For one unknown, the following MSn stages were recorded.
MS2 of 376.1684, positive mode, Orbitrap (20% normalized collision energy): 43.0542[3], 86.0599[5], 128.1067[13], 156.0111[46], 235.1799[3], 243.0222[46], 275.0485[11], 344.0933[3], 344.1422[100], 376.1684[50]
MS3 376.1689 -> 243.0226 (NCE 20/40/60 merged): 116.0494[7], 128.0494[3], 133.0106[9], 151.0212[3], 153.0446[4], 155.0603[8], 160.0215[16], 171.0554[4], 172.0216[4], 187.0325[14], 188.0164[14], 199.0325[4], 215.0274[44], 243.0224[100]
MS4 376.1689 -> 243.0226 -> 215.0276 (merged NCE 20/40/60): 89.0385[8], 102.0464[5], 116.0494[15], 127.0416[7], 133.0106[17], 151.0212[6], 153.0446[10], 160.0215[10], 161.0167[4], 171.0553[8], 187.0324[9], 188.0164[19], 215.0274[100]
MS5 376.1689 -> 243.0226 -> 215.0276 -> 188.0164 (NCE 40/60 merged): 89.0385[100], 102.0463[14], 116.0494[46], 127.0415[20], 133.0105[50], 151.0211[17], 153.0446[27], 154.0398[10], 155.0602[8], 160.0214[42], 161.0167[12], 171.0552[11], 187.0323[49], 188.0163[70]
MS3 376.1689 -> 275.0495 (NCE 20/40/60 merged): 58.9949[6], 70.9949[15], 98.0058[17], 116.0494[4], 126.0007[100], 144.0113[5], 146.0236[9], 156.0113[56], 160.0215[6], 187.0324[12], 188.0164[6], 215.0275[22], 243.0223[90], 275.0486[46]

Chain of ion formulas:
C19H26N3O3S+ -(C7H19NO)-> C12H7N2O2S+ -(CO)-> C11H7N2OS+ -(CHN)-> C10H6NOS+
C19H26N3O3S+ -(C6H15N)-> C13H11N2O3S+
Question: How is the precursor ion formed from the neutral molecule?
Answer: [M+H]+
Question: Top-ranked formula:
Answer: C19H25N3O3S
Question: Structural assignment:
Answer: CCCN(CCC)C(=O)c1ccc(NC(=O)c2scnc2COC)cc1
